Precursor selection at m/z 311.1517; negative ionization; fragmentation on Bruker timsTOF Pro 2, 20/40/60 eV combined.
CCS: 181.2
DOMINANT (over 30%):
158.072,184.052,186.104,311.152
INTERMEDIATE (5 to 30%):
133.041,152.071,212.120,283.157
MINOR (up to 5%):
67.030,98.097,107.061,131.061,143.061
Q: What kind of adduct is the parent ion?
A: [M-H]-
Q: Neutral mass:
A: 312.1586
Q: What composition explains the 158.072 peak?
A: C9H8N3-
Q: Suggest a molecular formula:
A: C17H20N4O2
Q: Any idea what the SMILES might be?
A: C=C(C)CN(CC)C(=O)C(=O)Nc1cccc(-n2ccnc2)c1
